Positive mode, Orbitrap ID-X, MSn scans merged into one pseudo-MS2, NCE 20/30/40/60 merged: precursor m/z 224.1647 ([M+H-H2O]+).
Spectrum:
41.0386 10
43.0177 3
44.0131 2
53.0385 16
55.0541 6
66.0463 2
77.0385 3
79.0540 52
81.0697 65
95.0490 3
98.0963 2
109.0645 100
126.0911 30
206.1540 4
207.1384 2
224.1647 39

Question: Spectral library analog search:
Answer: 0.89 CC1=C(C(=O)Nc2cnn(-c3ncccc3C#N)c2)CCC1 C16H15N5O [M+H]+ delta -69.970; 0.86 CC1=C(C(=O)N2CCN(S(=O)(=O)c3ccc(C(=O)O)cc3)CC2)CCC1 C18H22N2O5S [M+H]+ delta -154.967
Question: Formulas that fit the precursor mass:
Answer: C13H23NO3 (+0.8 ppm)
Question: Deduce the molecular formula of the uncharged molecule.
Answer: C13H23NO3
Question: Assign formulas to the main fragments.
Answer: 126.0911 C7H12NO+; 109.0645 C7H9O+; 81.0697 C6H9+; 79.0540 C6H7+; 53.0385 C4H5+
Question: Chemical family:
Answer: Lipids and lipid-like molecules > Fatty Acyls > Fatty amides
Question: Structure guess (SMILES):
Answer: C(C)C(C)(O)C(CO)NC(=O)C(C)=CC=CC
